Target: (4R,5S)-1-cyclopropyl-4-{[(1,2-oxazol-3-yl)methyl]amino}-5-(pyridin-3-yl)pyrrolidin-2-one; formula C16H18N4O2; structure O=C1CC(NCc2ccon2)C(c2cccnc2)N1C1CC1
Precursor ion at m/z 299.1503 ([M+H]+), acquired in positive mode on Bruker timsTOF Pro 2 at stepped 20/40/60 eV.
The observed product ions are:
strong (>30%): 92.0497 [C6H6N+] 117.0559 [C8H7N+] 118.0626 131.0607 [C8H7N2+] 146.0717 [C8H8N3+] 159.0923 [C10H11N2+] 201.1029 [C12H13N2O+] 257.1407 [C14H17N4O+] 299.1512 [C16H19N4O2+]
medium (5-30%): 82.0289 [C4H4NO+] 91.0544 132.0708 145.0762 [C9H9N2+] 149.1079 [C9H13N2+] 151.0506 [C7H7N2O2+] 173.0714 [C10H9N2O+] 173.1078 [C11H13N2+] 188.1186 [C11H14N3+] 200.0825 [C11H10N3O+] 242.0928 [C13H12N3O2+]
CCS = 170.9
